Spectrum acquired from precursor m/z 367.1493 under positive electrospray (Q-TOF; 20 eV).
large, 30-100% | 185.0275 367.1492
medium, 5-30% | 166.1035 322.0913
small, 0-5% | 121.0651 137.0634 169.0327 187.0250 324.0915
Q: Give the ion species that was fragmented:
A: [M+H]+
Q: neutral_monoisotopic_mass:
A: 366.1413
Q: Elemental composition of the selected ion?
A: C18H24FN2O3S+
Q: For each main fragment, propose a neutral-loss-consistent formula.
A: 322.0913 C16H17FNO3S+; 185.0275 C8H9O3S+; 166.1035 C10H13FN+
Q: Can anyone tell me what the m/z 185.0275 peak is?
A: C8H9O3S+
Q: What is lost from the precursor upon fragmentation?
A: C2H7N (dimethylamine or ethylamine) to 322.0913
Q: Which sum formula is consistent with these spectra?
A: C18H23FN2O3S
Q: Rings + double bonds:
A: 8
Q: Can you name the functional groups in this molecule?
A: tertiary amine; sulfonamide; benzene ring; aryl fluoride
Q: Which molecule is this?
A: N-[2-(dimethylamino)-2-(3-fluorophenyl)ethyl]-4-ethoxybenzene-1-sulfonamide
Q: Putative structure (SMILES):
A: CCOc1ccc(S(=O)(=O)NCC(c2cccc(F)c2)N(C)C)cc1
